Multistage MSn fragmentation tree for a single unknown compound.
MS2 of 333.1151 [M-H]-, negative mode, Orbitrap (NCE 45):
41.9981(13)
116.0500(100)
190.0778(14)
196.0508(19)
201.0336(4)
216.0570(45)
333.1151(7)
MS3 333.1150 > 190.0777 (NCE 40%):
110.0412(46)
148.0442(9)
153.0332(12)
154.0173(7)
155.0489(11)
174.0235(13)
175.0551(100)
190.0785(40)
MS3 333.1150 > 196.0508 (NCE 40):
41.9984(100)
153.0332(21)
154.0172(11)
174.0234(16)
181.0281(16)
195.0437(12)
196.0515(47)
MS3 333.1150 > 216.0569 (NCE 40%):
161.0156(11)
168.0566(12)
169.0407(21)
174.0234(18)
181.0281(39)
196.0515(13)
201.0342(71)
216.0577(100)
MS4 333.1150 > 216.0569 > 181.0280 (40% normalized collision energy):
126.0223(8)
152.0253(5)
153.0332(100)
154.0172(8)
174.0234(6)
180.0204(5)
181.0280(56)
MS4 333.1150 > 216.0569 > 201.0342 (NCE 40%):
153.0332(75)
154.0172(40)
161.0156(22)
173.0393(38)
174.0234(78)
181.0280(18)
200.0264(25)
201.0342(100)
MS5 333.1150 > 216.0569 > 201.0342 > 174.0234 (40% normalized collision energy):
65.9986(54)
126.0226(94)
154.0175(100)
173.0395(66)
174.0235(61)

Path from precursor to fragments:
C19H14FN4O- -(C9H5NO)-> C10H9FN3-
C19H14FN4O- -(C8H8FN)-> C11H6N3O-
1. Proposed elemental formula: C19H15FN4O
2. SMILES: Cc1c(C#N)cccc1C(=O)Nc1ccc(-n2ccnc2C)c(F)c1
